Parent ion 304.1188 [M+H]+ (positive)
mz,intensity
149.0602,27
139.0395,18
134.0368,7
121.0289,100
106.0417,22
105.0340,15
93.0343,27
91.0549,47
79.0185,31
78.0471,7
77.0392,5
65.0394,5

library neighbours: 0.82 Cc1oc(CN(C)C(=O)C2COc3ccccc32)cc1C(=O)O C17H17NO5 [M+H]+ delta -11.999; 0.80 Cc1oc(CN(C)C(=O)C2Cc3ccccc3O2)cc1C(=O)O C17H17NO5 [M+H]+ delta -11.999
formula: C16H17NO5
diagnostic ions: 105.0340 = benzoyl; 77.0392 = phenyl
groups: carboxylic acid, amide, methoxy, benzene ring, furan
smiles: COc1ccc(C)cc1C(=O)NCc1cc(C(=O)O)c(C)o1
name: 5-{[(2-methoxy-5-methylphenyl)formamido]methyl}-2-methylfuran-3-carboxylic acid
instrument: Bruker timsTOF Pro 2
collision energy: 60 eV
ccs: 176.0
